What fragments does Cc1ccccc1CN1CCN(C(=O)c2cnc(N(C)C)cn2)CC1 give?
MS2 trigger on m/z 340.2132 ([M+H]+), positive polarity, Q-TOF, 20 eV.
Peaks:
    340.2131 | 100 C19H26N5O+
    150.0671 | 55 C7H8N3O+
    105.0703 | 24 C8H9+
    234.1354 | 15 C11H16N5O+
    193.1093 | 8 C9H13N4O+
    228.1501 | 6
    236.1512 | 6 C11H18N5O+
    113.0716 | 6 C5H9N2O+
    297.1712 | 3 C17H21N4O+
CCS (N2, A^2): 189.4
